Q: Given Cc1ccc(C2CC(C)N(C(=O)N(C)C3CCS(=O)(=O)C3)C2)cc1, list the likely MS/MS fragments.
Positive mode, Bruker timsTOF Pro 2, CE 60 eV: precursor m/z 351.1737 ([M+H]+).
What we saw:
<mz_values>105.070 115.055 117.070 129.070 131.086 142.068 144.093 159.117</mz_values>
<intensity_values>1.00 0.30 0.27 0.67 0.55 0.58 0.50 0.27</intensity_values>
CCS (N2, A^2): 189.6
